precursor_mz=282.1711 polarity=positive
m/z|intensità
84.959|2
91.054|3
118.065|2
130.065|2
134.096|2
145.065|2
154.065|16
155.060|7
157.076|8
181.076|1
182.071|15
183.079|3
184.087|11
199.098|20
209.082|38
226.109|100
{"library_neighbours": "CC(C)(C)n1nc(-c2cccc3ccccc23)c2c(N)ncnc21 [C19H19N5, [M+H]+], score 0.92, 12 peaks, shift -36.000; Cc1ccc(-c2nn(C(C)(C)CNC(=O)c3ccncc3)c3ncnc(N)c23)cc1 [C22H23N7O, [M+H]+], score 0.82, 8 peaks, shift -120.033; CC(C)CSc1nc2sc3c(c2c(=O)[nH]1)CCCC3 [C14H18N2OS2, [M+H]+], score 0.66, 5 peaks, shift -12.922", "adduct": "[M+H]+", "neutral_mass": "281.1640", "formula": "C16H19N5", "fragments": "226.109 C12H12N5+, 209.082 C12H9N4+", "smiles": "Cc1ccc(-c2nn(C(C)(C)C)c3ncnc(N)c23)cc1", "instrument": "Orbitrap ID-X", "collision_energy": "60% (normalized)"}
